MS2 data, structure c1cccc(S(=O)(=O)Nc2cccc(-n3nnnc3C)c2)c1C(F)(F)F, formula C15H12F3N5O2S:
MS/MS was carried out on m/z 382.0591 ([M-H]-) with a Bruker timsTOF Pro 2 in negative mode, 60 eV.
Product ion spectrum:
- over 30%: 145.027
- 5 to 30%: 91.030, 131.049, 145.064, 206.072, 208.039, 232.037, 234.049, 249.070, 250.080, 254.054, 274.060
CCS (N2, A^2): 175.9
